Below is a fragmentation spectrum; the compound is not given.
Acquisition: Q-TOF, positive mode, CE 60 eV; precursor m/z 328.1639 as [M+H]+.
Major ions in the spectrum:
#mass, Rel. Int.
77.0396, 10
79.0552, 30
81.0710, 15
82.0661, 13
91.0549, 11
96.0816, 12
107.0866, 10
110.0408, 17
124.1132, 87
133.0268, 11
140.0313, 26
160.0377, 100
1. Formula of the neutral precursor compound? C16H20F3N3O
2. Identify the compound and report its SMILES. NC1CC12CCC(NC(=O)Cc1cccc(C(F)(F)F)n1)CC2
